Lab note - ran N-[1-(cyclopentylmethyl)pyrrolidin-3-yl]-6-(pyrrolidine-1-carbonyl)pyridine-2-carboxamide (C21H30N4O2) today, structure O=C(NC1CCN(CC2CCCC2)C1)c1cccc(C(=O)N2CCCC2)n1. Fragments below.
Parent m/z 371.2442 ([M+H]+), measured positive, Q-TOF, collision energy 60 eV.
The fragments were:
strong (>30%): 70.066 [C4H8N+] 78.034 [C5H4N+] 106.029 [C6H4NO+] 147.093 [C9H11N2+] 175.088 [C10H11N2O+]
medium (5-30%): 82.066 [C5H8N+] 83.086 [C6H11+] 113.071 [C5H9N2O+] 121.041 [C6H5N2O+] 144.057 [C8H6N3+] 150.129 [C10H16N+] 177.104 [C10H13N2O+] 195.149 [C11H19N2O+] 202.099 [C11H12N3O+] 232.108 [C12H14N3O2+] 243.124 [C13H15N4O+]
CCS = 203.2
